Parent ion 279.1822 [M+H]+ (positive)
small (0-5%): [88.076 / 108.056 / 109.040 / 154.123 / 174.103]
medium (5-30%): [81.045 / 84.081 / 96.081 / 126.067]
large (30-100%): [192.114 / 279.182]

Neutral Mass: 278.1743
Candidate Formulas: C14H22N4O2 (+2.3 ppm), C12H27N2O3P (-3.6 ppm), C9H23ClN8 (+5.4 ppm); 8 CHNOPSFCl formulas within 10 ppm
Formula: C14H22N4O2
Smiles: C(C(=O)NC1CCCC1N1CCC(O)C1)n1cccn1
Name: N-[(1R,2S)-2-(3-hydroxypyrrolidin-1-yl)cyclopentyl]-2-(1H-pyrazol-1-yl)acetamide
Instrument: Bruker timsTOF Pro 2
Collision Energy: 20/40/60 eV combined
Ccs: 163.2
